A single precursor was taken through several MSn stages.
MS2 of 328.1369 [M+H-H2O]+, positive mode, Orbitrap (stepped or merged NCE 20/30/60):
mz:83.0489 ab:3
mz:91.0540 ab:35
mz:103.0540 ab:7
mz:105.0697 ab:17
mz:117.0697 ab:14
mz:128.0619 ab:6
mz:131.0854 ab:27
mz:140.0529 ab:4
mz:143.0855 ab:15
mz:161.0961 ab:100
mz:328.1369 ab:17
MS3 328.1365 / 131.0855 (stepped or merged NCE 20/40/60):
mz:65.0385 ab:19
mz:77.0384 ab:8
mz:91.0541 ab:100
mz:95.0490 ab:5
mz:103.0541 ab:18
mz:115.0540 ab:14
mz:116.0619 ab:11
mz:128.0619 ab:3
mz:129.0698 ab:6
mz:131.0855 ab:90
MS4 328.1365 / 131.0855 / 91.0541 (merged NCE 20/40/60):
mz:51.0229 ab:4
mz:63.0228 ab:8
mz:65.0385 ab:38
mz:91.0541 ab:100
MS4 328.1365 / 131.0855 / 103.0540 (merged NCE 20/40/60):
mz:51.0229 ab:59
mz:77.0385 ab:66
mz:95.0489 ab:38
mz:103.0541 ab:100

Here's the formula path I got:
C19H22NO2S+, minus C9H11NO2S gives C10H11+, minus C3H4 gives C7H7+
C19H22NO2S+, minus C9H11NO2S gives C10H11+, minus C2H4 gives C8H7+
What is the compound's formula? C19H23NO3S. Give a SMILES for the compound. C(=O)(NCC(C)(O)c1cccs1)C1(c2ccccc2)CCOCC1.
